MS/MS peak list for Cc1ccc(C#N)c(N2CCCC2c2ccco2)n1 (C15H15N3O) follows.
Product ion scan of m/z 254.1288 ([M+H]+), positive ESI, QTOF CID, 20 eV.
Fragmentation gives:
TALL (over 30%) | 121.0654; 186.1032
MEDIUM (5 to 30%) | 93.0704; 95.0498; 103.0548; 134.0718; 146.0719; 172.0877; 254.1290
SHORT (up to 5%) | 77.0387; 91.0547; 169.0771; 237.1022
